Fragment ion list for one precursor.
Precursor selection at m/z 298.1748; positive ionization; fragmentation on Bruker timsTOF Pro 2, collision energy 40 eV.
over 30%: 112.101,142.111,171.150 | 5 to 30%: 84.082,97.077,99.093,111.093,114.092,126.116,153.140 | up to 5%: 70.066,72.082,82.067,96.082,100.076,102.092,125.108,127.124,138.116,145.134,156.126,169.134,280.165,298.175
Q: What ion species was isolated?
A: [M+H]+
Q: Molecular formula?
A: C12H22F3N3O2
Q: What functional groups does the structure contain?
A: amide, alcohol, tertiary amine, piperazine, trifluoromethyl
Q: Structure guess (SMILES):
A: C(C(C)O)N1CCN(C(C)C(=O)NCC(F)(F)F)CC1
